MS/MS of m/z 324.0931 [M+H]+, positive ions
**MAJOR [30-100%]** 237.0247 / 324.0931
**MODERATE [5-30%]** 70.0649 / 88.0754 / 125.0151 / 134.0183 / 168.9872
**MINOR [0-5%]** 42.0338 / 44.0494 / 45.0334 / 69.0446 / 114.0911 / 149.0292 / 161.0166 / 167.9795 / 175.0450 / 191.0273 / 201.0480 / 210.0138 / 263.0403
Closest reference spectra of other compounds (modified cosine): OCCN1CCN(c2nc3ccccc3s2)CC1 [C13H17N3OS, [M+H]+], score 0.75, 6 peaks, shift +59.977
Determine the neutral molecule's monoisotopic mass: 323.0859
Assigned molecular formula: C15H18ClN3OS
Are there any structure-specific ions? 125.0151 = chlorobenzyl
Can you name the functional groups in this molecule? alcohol; tertiary amine; benzene ring; piperazine; thiazole; aryl chloride
Deduced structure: OCCN1CCN(c2nc(-c3ccc(Cl)cc3)cs2)CC1
Which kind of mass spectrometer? Orbitrap ID-X, MSn scans merged into one pseudo-MS2
Which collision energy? merged NCE 15/20/40/45/60
